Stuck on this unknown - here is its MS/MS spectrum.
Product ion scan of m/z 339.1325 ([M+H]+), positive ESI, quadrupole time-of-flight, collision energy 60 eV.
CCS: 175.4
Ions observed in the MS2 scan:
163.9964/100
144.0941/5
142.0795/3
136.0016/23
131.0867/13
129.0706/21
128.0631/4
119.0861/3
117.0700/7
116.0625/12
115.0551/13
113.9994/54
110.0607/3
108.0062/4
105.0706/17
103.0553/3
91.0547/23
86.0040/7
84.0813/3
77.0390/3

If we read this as [M+H]+, the neutral should be 339.1325 - 1.0073 = 338.1252 Da.
Tolerance 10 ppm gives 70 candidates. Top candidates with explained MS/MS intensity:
C12H15FN8O3 +0.3 ppm, 100%
C13H19N6O3P -1.2 ppm, 100%
C14H19ClN6O2 -1.7 ppm, 100%
C17H17F3N2O2 +3.0 ppm, 100%
The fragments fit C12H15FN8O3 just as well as C17H17F3N2O2, but the true formula is C17H17F3N2O2 (+3.0 ppm, RDBE 9).
Diagnostic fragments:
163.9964 C5HF3NO2+, loss of C12H17N
136.0016 C4HF3NO+, loss of C13H17NO
117.0700 C9H9+, loss of C8H9F3N2O2
116.0625 C9H8+, loss of C8H10F3N2O2
91.0547 C7H7+, loss of C10H11F3N2O2; benzyl/tropylium
Fragment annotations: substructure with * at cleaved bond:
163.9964 *C(=O)c1ncoc1C(F)(F)F
136.0016 *c1ncoc1C(F)(F)F
91.0547 *c1ccccc1C
What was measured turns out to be Cc1ccccc1C1CCN(C(=O)c2ncoc2C(F)(F)F)CC1, i.e. C17H17F3N2O2.
